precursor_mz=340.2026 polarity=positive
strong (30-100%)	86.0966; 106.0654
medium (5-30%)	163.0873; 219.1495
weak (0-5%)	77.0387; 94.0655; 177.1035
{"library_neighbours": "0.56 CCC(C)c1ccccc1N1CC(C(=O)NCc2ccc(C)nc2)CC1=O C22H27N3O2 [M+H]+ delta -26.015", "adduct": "[M+H]+", "neutral_mass": "339.1947", "formula": "C20H25N3O2", "smiles": "c1cccc(NC(=O)CN(CC(=O)Nc2ccccc2)CC(C)C)c1", "instrument": "Bruker timsTOF Pro 2", "collision_energy": "40 eV", "ccs": "189.7"}
